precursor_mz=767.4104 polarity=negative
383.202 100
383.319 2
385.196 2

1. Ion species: [2M-H]-
2. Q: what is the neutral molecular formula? C19H32N2O4S
3. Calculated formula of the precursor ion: C38H63N4O8S2-
4. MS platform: Bruker timsTOF Pro 2
5. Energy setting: 40 eV
6. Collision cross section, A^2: 264.7
